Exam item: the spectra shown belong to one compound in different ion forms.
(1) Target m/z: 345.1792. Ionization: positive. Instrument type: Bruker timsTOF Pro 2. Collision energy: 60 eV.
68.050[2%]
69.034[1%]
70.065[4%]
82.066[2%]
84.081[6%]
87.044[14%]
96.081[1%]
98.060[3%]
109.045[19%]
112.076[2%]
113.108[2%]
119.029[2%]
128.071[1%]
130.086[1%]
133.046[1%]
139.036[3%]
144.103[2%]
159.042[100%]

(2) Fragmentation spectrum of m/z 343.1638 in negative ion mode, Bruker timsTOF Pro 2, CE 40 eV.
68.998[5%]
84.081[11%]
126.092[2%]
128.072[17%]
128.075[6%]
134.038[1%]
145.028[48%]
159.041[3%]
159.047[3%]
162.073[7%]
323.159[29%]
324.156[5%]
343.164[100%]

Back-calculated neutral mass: 344.1719 from 345.1792 as [M+H]+, 344.1711 from 343.1638 as [M-H]-.
formula: C17H23F3N2O2
fragments: from the [M-H]- precursor, 323.159 C17H21F2N2O2-, 159.041 C8H6F3-, 145.028 C7H4F3-, 128.072 C6H10NO2-, 84.081 C5H10N-
name: 4-(4-{[4-(trifluoromethyl)phenyl]methyl}-1,4-diazepan-1-yl)butanoic acid
smiles: O=C(O)CCCN1CCCN(Cc2ccc(C(F)(F)F)cc2)CC1
